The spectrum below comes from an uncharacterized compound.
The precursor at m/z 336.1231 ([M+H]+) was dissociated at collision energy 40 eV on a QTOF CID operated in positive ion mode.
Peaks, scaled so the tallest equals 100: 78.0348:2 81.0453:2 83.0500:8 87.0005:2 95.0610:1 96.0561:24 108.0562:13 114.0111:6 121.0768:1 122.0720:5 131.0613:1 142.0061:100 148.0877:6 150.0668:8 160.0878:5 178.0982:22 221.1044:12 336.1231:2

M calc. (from [M+H]+): 336.1231 - 1.0073 = 335.1158 Da
Q: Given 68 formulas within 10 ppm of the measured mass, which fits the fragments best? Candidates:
C10H15F2N7O4 +1.4 ppm, 100%
C13H17N7O2S -1.9 ppm, 100%
C15H18ClN5O2 +2.7 ppm, 100%
C14H18N5O3P +3.3 ppm, 100%
C13H14FN7O3 +4.8 ppm, 100%
Fragment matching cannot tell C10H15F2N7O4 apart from C15H18ClN5O2; the correct formula is C15H18ClN5O2 (+2.7 ppm, RDBE 9).
Peak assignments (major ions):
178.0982 C9H12N3O+, loss of C6H7ClN2O
150.0668 C7H8N3O+, loss of C8H11ClN2O
148.0877 C8H10N3+, loss of C7H9ClN2O2
142.0061 C6H5ClNO+, loss of C9H14N4O
122.0720 C6H8N3+, loss of C9H11ClN2O2
114.0111 C5H5ClN+, loss of C10H14N4O2
108.0562 C5H6N3+, loss of C10H13ClN2O2
96.0561 C4H6N3+, loss of C11H13ClN2O2
83.0500 C5H7O+, loss of C10H12ClN5O
Explained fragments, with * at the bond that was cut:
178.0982 *C1CCOCC1Nc1ccncn1
150.0668 *COCC(*)Nc1ccncn1
142.0061 *C(=O)c1cc(Cl)cn1C
122.0720 *CC(*)Nc1ccncn1
Pretty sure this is C1OCCC(NC(=O)c2cc(Cl)cn2C)C1Nc1ccncn1 - formula checks out as C15H18ClN5O2.
